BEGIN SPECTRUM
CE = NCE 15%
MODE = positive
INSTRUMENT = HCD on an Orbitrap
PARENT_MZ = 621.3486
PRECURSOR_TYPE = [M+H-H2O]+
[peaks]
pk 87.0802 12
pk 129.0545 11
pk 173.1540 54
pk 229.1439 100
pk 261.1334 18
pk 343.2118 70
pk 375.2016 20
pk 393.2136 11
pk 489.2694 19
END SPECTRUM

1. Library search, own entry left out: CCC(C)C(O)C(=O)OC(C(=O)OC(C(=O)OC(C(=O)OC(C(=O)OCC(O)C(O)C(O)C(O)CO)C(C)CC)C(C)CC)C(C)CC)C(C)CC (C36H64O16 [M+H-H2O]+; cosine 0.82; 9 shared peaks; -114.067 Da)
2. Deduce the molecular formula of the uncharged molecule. C30H54O14
3. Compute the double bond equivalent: 4
4. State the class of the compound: Organic acids and derivatives > Peptidomimetics > Depsipeptides
5. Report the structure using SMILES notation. C(O)(COC(=O)C(OC(=O)C(OC(=O)C(OC(=O)C(O)C(C)CC)C(C)CC)C(C)CC)C(C)CC)C(O)C(O)C(O)CO
